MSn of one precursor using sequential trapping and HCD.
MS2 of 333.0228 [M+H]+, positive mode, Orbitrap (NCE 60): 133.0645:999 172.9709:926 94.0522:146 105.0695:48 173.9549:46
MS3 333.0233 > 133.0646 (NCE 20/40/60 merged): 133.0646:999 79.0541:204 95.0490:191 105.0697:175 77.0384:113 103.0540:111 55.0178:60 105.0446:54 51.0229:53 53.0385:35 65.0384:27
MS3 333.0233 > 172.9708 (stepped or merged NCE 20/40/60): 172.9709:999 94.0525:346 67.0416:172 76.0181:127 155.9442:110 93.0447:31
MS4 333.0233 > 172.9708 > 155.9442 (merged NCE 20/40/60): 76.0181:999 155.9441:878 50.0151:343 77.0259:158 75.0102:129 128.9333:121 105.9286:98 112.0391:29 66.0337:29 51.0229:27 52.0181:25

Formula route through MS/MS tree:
C15H14BrN2O2+ -(C6H5BrN2O)-> C9H9O+
C15H14BrN2O2+ -(C10H8O2)-> C5H6BrN2+ -(H3N)-> C5H3BrN+
1. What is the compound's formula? C15H13BrN2O2
2. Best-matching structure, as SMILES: C(C(=O)Nc1ccc(Br)cn1)c1ccc2c(c1)CCO2
